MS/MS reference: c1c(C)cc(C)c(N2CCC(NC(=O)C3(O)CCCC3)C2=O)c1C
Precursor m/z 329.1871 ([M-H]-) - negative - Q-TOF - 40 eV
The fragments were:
70.0291 = 115
81.0334 = 245
83.0507 = 999
111.0431 = 95
113.0593 = 59
134.0964 = 263
144.0825 = 255
171.0946 = 86
189.1042 = 863
217.1320 = 71
